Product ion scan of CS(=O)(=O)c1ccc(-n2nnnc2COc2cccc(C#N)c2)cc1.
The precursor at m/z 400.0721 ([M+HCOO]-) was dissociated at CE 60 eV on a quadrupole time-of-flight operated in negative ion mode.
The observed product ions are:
116.0390,3 118.0301,100 231.0563,11 232.0641,11
Ion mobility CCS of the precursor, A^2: 183.8
